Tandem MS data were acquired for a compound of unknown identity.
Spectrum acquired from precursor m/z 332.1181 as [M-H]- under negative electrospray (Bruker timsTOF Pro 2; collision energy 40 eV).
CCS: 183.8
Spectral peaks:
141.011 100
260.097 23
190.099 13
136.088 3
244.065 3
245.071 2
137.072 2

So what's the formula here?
C17H20ClN3O2
What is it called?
2-(4-chloro-3-methylphenoxy)-N-{2-methyl-2H,4H,5H,6H-cyclopenta[c]pyrazol-3-yl}propanamide
Assigned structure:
Cc1cc(OC(C)C(=O)Nc2c3c(nn2C)CCC3)ccc1Cl
